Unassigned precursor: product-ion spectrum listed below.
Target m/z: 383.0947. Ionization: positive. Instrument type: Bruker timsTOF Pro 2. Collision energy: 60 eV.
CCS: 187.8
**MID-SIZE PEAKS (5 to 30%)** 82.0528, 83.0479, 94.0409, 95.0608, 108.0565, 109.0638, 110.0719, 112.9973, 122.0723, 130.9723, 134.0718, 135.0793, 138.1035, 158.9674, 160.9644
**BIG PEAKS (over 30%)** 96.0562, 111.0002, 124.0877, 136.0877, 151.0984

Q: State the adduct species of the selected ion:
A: [M+H]+
Q: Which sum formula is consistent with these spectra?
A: C16H19ClN4O3S
Q: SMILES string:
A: CCn1nccc1N1CCCC(NS(=O)(=O)c2ccc(Cl)cc2)C1=O
